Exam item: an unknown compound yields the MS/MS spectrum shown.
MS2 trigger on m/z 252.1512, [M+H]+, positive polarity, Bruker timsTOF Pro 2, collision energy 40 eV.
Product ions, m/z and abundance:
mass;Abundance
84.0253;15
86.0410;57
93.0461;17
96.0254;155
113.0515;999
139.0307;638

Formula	C13H18FN3O
Smiles	O=C(Nc1cncc(F)c1)NC1CCCCCC1
